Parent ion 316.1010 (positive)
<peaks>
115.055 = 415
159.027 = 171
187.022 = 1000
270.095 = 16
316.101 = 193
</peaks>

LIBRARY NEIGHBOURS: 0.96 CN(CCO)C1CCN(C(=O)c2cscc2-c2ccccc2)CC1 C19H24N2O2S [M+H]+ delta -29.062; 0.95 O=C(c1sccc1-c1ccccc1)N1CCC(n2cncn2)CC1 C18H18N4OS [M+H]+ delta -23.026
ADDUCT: [M+H]+
NEUTRAL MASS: 315.0929
FORMULA: C17H17NO3S
RDBE: 10
SMILES: CC1(C(=O)O)CCN(C(=O)c2sccc2-c2ccccc2)C1
INSTRUMENT: Bruker timsTOF Pro 2
COLLISION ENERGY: stepped 20/40/60 eV
CCS: 169.4
